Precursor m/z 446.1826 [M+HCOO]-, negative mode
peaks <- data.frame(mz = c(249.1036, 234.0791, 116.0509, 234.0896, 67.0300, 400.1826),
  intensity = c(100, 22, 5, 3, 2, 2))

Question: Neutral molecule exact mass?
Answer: 401.1852
Question: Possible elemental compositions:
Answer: C16H33Cl2N3O4 (-1.0 ppm), C23H23N5O2 (-1.9 ppm), C19H32Cl2F3N (-5.0 ppm), C19H29ClFN3O3 (-9.3 ppm); 81 CHNOPSFCl formulas within 10 ppm
Question: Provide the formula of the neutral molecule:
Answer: C23H23N5O2
Question: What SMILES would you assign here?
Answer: COc1ccc(-c2nn(-c3ccccc3)cc2C(=O)NCCCn2ccnc2)cc1
Question: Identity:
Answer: N-[3-(1H-imidazol-1-yl)propyl]-3-(4-methoxyphenyl)-1-phenyl-1H-pyrazole-4-carboxamide
Question: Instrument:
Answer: Bruker timsTOF Pro 2
Question: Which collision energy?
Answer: 40 eV
Question: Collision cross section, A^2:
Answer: 218.4
